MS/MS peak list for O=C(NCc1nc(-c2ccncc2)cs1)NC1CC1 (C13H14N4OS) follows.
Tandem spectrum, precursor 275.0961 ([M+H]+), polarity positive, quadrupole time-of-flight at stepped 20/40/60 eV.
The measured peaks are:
{104.050, 38}; {119.060, 2}; {131.061, 4}; {135.014, 5}; {136.022, 7}; {163.033, 8}; {175.033, 11}; {176.041, 32}; {192.060, 5}; {218.039, 100}; {220.036, 6}; {275.097, 56}
CCS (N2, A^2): 169.9
